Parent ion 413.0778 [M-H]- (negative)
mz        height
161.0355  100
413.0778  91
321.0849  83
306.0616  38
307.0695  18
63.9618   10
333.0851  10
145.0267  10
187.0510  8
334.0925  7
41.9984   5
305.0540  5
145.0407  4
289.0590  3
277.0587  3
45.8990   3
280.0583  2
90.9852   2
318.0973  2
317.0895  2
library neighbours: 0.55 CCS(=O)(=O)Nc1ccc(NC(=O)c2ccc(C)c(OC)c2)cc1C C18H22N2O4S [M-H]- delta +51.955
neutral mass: 414.0861
candidate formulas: C18H17F3N2O4S (-2.5 ppm), C11H17F3N8O2S2 (-4.2 ppm), C16H25ClFO5PS (+4.3 ppm); 135 CHNOPSFCl formulas within 5 ppm
formula: C18H17F3N2O4S
precursor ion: C18H16F3N2O4S-
fragments: 333.0851 C17H12F3N2O2-, 321.0849 C16H12F3N2O2-, 307.0695 C15H10F3N2O2-, 305.0540 C15H8F3N2O2-, 161.0355 C8H5N2O2-, 145.0267 C7H4F3-, 63.9618 O2S-, 41.9984 CNO-
groups: amide, methoxy, aniline nitrogen, sulfonamide, benzene ring, trifluoromethyl
smiles: N1(c2ccc(OC)c(NC(=O)c3cccc(C(F)(F)F)c3)c2)CCCS1(=O)=O
instrument: Orbitrap ID-X, MSn scans merged into one pseudo-MS2
collision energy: stepped or merged NCE 20/40/45/60
